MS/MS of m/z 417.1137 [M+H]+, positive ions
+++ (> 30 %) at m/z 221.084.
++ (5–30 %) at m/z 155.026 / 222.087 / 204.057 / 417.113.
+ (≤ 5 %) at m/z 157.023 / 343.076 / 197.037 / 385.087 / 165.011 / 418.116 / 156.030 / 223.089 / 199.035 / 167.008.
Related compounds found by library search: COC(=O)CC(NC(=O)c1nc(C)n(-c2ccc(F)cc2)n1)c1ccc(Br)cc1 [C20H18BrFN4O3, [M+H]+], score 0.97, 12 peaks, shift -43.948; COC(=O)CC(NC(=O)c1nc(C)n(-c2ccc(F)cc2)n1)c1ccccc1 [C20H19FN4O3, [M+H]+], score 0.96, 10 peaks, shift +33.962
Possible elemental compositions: C26H13FN4O (-2.2 ppm), C20H18ClFN4O3 (+3.1 ppm), C21H21FN2O2S2 (+8.6 ppm); 241 CHNOPSFCl formulas within 10 ppm
What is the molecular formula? C20H18ClFN4O3
Product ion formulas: 155.026 C8H8ClO+
Which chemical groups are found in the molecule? ester, amide, methoxy, benzene ring, aryl fluoride, aryl chloride
Putative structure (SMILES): COC(=O)CC(NC(=O)c1nc(C)n(-c2ccc(F)cc2)n1)c1ccc(Cl)cc1
Instrument: Bruker timsTOF Pro 2
Collision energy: 20 eV
CCS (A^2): 204.8
